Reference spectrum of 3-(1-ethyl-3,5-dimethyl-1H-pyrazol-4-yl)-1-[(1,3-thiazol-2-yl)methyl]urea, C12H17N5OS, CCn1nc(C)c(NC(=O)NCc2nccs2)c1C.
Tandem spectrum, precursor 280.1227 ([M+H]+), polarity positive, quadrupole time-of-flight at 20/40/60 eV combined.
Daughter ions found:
- abundant (above 30% of base peak): 98.0066 115.0330 166.0978
- less abundant (5-30%): 138.0667 140.1186
- low abundance (below 5%): 86.0065 95.0611 121.0401 138.1030 141.0123 280.1227
